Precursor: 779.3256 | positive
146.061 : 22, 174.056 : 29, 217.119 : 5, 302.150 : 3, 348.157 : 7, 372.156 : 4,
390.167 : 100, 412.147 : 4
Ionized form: [2M+H]+. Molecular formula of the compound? C19H23N3O6. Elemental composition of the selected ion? C38H47N6O12+. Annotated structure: CC(=O)N(CC(=O)O)CC1CN(C(=O)CN2Cc3ccccc3C2=O)CCO1. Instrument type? Bruker timsTOF Pro 2. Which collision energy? stepped 20/40/60 eV. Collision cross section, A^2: 252.2.
